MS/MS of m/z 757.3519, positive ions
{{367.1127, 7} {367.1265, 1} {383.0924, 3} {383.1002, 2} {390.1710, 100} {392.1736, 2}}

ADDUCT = [2M+Na]+
FORMULA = C20H22FN5O
RDBE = 12
INSTRUMENT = Bruker timsTOF Pro 2
COLLISION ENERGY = stepped 20/40/60 eV
CCS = 269.1
